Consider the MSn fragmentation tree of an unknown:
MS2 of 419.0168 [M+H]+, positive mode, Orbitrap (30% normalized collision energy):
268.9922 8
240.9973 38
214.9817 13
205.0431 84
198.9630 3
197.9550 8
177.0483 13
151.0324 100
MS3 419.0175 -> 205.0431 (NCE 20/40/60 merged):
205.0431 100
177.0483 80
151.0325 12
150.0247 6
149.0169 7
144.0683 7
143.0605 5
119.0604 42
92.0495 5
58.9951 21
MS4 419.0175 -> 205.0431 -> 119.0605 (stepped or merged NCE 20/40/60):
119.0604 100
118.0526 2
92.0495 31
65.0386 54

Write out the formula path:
C17H16BrN4O2S+ -(C7H7BrN2O)-> C10H9N2OS+ -(C3H2OS)-> C7H7N2+
1. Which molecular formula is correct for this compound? C17H15BrN4O2S
2. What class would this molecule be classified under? Organoheterocyclic compounds / Benzimidazoles
3. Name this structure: KH7
4. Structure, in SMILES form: CC(Sc1nc2ccccc2[nH]1)C(=O)NN=Cc1cc(Br)ccc1O
